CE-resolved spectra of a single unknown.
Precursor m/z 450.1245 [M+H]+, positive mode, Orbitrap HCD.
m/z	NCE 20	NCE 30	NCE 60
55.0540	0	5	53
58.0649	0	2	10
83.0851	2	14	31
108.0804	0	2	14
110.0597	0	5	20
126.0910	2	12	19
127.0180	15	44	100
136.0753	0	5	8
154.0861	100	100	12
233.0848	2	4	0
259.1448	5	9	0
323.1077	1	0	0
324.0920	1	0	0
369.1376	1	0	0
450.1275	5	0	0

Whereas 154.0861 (C8H12NO2+) is the most intense fragment under gentle conditions, 127.0180 (C9H3O+) prevails under harsh ones.
1. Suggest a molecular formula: C21H24ClN3O4S
2. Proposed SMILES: CCC1CC(C(=O)Nc2ccc(C)c(S(=O)(=O)Nc3ccc(Cl)cc3)c2)CC(=O)N1
